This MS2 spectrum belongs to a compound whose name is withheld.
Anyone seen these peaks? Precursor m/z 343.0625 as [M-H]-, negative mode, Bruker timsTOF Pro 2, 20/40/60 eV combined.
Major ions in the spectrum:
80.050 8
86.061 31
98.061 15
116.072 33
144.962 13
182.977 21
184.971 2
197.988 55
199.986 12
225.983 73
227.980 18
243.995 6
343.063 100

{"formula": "C15H18Cl2N2O3", "smiles": "O=C(NC1CCc2c1ccc(Cl)c2Cl)N1CCOC(CO)C1"}
